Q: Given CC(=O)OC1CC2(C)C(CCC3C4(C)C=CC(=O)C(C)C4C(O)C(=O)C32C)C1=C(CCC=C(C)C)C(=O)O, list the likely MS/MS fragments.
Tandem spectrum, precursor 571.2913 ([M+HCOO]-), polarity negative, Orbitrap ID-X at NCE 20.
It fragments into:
medium, 5 to 30% | 121.0650	421.2727	481.2943	483.2730
strong, over 30% | 59.0134	465.2625	525.2839
